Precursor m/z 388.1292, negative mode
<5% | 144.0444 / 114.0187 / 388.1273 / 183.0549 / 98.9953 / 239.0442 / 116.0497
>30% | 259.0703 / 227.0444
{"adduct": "[M-H]-", "formula": "C22H19N3O4", "class": "Carboxylic acids and derivatives", "groups": "ester, amide, methoxy, benzene ring, pyridine, indole", "smiles": "COC(=O)C(Cc1c[nH]c2ccccc12)NC(=O)c1cc(=O)[nH]c2ccccc12", "instrument": "Orbitrap ID-X", "collision_energy": "NCE 20"}
